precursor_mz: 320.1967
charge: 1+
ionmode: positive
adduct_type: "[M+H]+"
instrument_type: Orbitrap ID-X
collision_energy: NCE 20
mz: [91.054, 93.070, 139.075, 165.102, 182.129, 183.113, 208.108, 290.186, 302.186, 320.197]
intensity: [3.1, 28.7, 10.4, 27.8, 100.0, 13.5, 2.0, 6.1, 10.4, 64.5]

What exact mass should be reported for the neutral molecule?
319.1896
From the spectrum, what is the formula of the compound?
C17H25N3O3
Losses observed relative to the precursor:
H2O (water) to 302.186
Predicted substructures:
amide
Q: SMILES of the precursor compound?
CCc1n[nH]c(=O)c(CNC(=O)C2CC23CCOCC3)c1CC
